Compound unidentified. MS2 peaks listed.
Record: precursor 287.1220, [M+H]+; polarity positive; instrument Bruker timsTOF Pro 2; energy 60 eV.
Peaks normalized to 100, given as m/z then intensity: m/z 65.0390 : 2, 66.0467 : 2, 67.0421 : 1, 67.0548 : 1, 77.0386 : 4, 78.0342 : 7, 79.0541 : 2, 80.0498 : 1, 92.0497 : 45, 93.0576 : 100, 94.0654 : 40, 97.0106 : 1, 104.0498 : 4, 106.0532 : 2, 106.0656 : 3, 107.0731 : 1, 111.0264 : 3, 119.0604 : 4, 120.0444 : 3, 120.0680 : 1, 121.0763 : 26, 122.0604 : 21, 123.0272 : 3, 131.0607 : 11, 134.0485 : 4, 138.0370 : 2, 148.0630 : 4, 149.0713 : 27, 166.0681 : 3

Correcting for [M+H]+, the parent compound comes out at 287.1220 - 1.0073 = 286.1147 Da.
Elemental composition C16H18N2OS (+2.6 ppm, RDBE 9), picked from 32 formulas within 10 ppm.
Explained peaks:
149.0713 C8H9N2O+, loss of C8H10S
121.0763 C7H9N2+, loss of C9H10OS
94.0654 C6H8N+, loss of C10H11NOS
93.0576 C6H7N+, loss of C10H12NOS
92.0497 C6H6N+, loss of C10H13NOS
These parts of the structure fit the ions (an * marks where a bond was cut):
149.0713 *CN(*)C(=O)c1ccc(C)nc1
94.0654 *c1ccc(C)nc1
93.0576 *c1ccc(C)nc1
92.0497 *c1ccc(C)nc1
These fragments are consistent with 5-{4-ethyl-4H,5H,6H,7H-thieno[3,2-c]pyridine-5-carbonyl}-2-methylpyridine, C16H18N2OS (N1(C(=O)c2ccc(C)nc2)CCc2sccc2C1CC).
